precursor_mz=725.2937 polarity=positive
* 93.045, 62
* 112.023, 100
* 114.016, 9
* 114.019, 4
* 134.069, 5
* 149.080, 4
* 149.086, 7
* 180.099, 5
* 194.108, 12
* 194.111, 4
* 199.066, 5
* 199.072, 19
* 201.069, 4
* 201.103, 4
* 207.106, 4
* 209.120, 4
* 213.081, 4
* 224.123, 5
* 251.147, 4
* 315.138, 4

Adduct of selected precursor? [2M+H]+
What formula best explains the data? C15H19FN8S
Major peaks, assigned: 199.072 C9H7N6+; 112.023 C5H6NS+
Tentative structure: Cc1ncsc1CN1CC(F)CC1CN(C)c1ccc2nnnn2n1
MS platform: Bruker timsTOF Pro 2
Collision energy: 60 eV
CCS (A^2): 251.1
